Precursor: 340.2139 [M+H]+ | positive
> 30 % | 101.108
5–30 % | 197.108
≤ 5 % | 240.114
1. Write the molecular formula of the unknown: C19H25N5O
2. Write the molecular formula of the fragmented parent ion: C19H26N5O+
3. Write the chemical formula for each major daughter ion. 240.114 C14H14N3O+; 197.108 C13H13N2+; 101.108 C5H13N2+
4. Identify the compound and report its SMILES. CC1CN(C(=O)NCc2ccc(-n3ccc(C4CC4)n3)cc2)CCN1
5. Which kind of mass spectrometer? Bruker timsTOF Pro 2
6. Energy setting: 20 eV
7. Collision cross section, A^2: 176.6
